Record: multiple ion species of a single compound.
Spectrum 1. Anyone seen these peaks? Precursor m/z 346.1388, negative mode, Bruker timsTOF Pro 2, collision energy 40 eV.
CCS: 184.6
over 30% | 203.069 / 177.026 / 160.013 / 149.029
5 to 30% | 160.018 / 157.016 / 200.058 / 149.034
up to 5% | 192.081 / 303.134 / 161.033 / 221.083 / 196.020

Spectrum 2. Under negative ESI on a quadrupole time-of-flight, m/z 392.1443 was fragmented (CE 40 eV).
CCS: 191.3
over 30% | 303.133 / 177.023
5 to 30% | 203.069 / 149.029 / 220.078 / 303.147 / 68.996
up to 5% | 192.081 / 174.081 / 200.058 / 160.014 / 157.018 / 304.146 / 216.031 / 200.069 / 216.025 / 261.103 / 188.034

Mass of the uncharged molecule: 347.1461 from 346.1388 as [M-H]-, 347.1461 from 392.1443 as [M+HCOO]-.
Best-fit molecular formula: C15H20F3N3O3. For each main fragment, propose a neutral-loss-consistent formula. from the [M+HCOO]- precursor, 303.133 C14H18F3N2O2-, 220.078 C12H11FNO2-, 203.069 C10H10F3O-, 68.996 CF3-. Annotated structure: CC(C)Oc1ccc(CNC(=O)C(C)NC(N)=O)c(C(F)(F)F)c1.
